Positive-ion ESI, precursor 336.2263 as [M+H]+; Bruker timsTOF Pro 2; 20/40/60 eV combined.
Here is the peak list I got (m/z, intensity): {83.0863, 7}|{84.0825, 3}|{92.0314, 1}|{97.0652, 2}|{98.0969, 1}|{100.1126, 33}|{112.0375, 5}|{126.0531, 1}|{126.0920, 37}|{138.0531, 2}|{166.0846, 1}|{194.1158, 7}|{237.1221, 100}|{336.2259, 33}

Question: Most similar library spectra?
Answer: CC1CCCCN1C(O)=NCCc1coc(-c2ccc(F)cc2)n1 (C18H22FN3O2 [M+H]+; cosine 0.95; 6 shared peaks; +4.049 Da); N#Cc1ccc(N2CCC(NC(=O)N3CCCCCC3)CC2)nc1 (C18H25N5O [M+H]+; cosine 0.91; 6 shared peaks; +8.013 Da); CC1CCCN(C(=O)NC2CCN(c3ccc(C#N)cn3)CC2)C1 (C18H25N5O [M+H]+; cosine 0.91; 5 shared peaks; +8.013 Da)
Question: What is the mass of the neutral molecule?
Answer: 335.2184
Question: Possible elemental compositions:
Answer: C16H28F3N3O (+1.7 ppm), C12H30N7O2P (-2.5 ppm), C13H30ClN7O (-3.0 ppm); 15 CHNOPSFCl formulas within 10 ppm
Question: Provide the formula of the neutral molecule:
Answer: C16H28F3N3O
Question: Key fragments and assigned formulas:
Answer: 237.1221 C10H16F3N2O+; 126.0920 C7H12NO+; 100.1126 C6H14N+
Question: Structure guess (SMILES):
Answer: CC1CCN(C(=O)NCCC2CCN(CC(F)(F)F)CC2)CC1
Question: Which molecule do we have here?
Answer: 4-methyl-N-{2-[1-(2,2,2-trifluoroethyl)piperidin-4-yl]ethyl}piperidine-1-carboxamide
